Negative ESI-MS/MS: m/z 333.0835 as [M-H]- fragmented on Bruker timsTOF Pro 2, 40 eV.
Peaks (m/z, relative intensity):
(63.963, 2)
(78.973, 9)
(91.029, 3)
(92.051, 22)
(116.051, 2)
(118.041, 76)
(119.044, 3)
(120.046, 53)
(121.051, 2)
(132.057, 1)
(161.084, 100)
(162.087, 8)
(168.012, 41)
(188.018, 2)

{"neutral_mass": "334.0900", "precursor_ion": "C15H14FN4O2S-", "formula": "C15H15FN4O2S", "rdbe": "10", "groups": "aniline nitrogen; nitrile; sulfonamide; benzene ring; pyridine; aryl fluoride", "smiles": "C(CNc1ncccc1C#N)NS(=O)(=O)Cc1ccccc1F"}
